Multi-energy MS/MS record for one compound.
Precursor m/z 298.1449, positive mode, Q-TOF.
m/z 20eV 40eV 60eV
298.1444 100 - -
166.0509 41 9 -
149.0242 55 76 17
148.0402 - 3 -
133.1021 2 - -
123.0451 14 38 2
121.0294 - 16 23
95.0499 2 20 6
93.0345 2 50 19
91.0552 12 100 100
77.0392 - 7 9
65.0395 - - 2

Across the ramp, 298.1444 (C18H20NO3+) is the base peak at the low end and 91.0552 (C7H7+) at the high end.
Adduct	[M+H]+
Fragments	166.0509 C8H8NO3+; 149.0242 C8H5O3+; 123.0451 C7H7O2+; 121.0294 C7H5O2+; 95.0499 C6H7O+; 93.0345 C6H5O+; 91.0552 C7H7+
Formula	C18H19NO3
Smiles	CC(CCc1ccccc1)NC(=O)c1ccc2c(c1)OCO2
